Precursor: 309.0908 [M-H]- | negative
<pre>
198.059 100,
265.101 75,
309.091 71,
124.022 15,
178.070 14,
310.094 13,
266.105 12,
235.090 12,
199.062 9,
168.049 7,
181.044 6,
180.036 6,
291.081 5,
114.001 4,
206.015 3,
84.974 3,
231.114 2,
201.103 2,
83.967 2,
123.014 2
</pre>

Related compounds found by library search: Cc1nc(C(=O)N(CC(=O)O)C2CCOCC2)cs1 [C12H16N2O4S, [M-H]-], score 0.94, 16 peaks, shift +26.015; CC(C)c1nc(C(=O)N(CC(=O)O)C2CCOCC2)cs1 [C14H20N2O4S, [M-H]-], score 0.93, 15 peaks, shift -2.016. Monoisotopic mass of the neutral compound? 310.0987. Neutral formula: C14H18N2O4S. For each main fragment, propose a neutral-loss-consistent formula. 291.081 C14H15N2O3S-, 265.101 C13H17N2O2S-, 235.090 C12H15N2OS-, 206.015 C9H6N2O2S-, 181.044 C8H9N2OS-, 180.036 C8H8N2OS-, 124.022 C6H6NS-, 114.001 C4H4NOS-. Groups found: carboxylic acid, amide, thiazole. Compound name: 2-[1-(2-cyclopropyl-1,3-thiazol-4-yl)-N-(oxan-4-yl)formamido]acetic acid. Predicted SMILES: O=C(O)CN(C(=O)c1csc(C2CC2)n1)C1CCOCC1. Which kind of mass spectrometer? Bruker timsTOF Pro 2. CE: 20/40/60 eV combined. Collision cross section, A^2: 199.9.
